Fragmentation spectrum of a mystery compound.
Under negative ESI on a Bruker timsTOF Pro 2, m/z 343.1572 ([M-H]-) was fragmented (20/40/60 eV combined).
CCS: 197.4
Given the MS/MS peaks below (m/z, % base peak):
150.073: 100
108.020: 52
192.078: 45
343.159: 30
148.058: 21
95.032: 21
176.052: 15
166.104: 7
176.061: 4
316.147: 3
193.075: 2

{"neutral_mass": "344.1649", "precursor_ion": "C18H20FN4O2-", "fragments": "192.078 C9H10N3O2-; 150.073 C9H9FN-; 148.058 C9H7FN-; 108.020 C4H2N3O-; 95.032 C6H4F-", "formula": "C18H21FN4O2", "rdbe": "10", "groups": "urea; benzene ring; pyrazole; aryl fluoride", "smiles": "O=C(Nc1cnn(CC2CCCO2)c1)NC1CC1c1cccc(F)c1"}
